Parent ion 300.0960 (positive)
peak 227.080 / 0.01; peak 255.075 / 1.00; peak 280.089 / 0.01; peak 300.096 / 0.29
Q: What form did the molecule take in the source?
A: [M+H]+
Q: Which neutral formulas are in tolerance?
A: C9H22N3O2PS2 (-1.3 ppm), C10H22ClN3OS2 (-1.9 ppm), C13H12F3N3O2 (+1.9 ppm), C8H19ClN5O3P (-9.0 ppm); 38 CHNOPSFCl formulas within 10 ppm
Q: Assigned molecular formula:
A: C13H12F3N3O2
Q: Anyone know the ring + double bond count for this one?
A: 8
Q: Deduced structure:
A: N#Cc1ccc(N2CCOC(C(N)=O)C2)cc1C(F)(F)F
Q: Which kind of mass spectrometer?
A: Bruker timsTOF Pro 2
Q: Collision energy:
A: 20 eV
Q: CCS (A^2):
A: 165.7
